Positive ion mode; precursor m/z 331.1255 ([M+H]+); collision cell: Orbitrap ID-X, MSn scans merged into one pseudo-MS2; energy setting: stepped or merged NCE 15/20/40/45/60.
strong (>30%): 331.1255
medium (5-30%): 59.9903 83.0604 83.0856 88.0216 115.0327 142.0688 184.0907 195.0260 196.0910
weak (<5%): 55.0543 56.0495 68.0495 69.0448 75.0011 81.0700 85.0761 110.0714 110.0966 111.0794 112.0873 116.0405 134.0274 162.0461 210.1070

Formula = C13H22N4O2S2
Smiles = C1CCCCC1c1nsc(N2CCN(S(C)(=O)=O)CC2)n1
